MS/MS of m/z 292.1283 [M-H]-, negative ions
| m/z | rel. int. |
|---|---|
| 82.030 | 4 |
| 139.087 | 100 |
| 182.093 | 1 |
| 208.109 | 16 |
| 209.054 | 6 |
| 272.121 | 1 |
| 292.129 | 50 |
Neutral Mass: 293.1351
Formula: C12H18F3N3O2
Precursor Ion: C12H17F3N3O2-
Fragments: 209.054 C7H8F3N2O2-; 208.109 C10H14N3O2-; 139.087 C7H11N2O-; 82.030 C4H4NO-
Groups: lactam; urea; piperazine; trifluoromethyl
Smiles: CC(CC(F)(F)F)NC(=O)N1CCN(C2CC2)C(=O)C1
Instrument: Bruker timsTOF Pro 2
Collision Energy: 20 eV
Ccs: 165.7
